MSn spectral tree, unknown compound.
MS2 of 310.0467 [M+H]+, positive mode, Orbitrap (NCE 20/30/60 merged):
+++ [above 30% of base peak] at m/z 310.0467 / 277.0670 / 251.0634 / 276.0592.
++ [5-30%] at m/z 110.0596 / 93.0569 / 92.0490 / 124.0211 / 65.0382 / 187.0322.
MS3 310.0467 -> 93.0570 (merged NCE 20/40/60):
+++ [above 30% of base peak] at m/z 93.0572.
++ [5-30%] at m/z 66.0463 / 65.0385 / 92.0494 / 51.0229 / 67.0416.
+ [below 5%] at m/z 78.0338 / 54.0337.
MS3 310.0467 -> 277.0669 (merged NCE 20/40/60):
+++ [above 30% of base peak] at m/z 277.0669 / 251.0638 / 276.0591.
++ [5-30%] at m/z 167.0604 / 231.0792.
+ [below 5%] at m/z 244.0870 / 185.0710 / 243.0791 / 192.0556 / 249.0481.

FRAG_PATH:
C16H12N3S2+ -(C10H5N2S2)-> C6H7N+
C16H12N3S2+ -(HS)-> C16H11N3S+
1. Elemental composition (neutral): C16H11N3S2
2. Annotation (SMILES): n1ccccc1CSc1nc(-c2cccs2)ccc1C#N
